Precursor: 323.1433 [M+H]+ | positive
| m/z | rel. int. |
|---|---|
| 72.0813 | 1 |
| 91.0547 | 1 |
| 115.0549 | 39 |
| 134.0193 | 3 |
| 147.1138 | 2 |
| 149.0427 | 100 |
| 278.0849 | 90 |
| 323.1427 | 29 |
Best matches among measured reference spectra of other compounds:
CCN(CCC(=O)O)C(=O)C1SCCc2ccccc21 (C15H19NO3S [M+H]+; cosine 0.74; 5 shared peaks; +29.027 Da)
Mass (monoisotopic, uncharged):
322.1351
Candidate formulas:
C16H22N2O3S (+2.8 ppm), C17H15FN6 (+5.6 ppm), C9H19FN8O2S (+7.6 ppm); 45 CHNOPSFCl formulas within 10 ppm
What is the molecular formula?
C16H22N2O3S
Write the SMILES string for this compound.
CN(C)CCN(CC(=O)O)C(=O)C1SCCc2ccccc21
Which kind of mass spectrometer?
Bruker timsTOF Pro 2
CE:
stepped 20/40/60 eV
CCS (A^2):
171.9
